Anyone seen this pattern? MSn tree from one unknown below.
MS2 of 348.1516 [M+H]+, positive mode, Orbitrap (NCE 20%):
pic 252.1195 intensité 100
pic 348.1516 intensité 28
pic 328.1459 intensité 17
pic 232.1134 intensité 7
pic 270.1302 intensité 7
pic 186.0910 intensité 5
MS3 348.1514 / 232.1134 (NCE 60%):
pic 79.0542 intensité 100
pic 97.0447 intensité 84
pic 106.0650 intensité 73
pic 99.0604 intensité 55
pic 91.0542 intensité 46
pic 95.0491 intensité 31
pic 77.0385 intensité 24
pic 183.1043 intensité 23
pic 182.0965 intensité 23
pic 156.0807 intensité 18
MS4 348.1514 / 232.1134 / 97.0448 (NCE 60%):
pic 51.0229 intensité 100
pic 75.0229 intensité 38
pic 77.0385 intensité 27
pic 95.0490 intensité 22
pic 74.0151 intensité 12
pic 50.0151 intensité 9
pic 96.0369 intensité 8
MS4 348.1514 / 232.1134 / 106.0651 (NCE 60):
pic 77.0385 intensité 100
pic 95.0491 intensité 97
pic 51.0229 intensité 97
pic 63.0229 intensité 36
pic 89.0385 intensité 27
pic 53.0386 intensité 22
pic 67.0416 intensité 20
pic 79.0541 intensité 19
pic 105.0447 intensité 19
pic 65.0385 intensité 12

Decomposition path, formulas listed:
C18H20F2N3O2+, minus C4H5FN2O gives C14H15FNO+, minus C8H9NO gives C6H6F+
C18H20F2N3O2+, minus C4H5FN2O gives C14H15FNO+, minus C7H7FO gives C7H8N+
1. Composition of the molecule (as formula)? C18H19F2N3O2
2. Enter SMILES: O=C(Nc1cccc(Cn2cccnc2=O)c1)C1CCCC(F)(F)C1
